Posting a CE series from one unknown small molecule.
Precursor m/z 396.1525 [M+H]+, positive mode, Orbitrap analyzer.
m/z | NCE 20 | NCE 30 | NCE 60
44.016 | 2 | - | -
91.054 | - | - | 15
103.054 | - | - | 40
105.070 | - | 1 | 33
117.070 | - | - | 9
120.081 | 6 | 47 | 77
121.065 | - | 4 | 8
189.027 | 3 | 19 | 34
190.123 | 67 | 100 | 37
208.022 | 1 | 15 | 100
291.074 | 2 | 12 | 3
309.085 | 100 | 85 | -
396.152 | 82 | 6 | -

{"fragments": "309.085 C15H12F3N2O2+; 291.074 C15H10F3N2O+; 190.123 C12H16NO+; 189.027 C7H4F3N2O+; 120.081 C8H10N+; 105.070 C8H9+; 103.054 C8H7+; 91.054 C7H7+", "formula": "C19H20F3N3O3", "smiles": "C1CN(CC(NC(=O)c2cc(C(F)(F)F)c[nH]c2=O)c2ccccc2)CCO1"}
